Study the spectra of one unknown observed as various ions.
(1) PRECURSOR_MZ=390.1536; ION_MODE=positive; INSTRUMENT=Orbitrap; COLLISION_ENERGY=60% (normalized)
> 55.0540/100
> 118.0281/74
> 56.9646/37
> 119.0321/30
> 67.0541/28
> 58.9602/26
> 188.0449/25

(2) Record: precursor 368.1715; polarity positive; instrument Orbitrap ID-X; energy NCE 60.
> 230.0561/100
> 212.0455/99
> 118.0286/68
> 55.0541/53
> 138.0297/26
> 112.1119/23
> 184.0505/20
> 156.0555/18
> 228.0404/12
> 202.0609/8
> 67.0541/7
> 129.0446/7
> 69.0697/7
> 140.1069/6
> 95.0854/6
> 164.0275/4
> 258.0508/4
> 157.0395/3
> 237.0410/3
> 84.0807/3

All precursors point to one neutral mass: 367.1644 from 390.1536 as [M+Na]+, 367.1642 from 368.1715 as [M+H]+.
Formula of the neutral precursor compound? C19H21N5O3
Key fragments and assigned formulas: from the [M+Na]+ precursor, 67.0541 C5H7+; 55.0540 C4H7+
Proposed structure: CC1CCCCCN1C(=O)c1cc(-c2ccco2)n2cnc(C(N)=O)c2n1
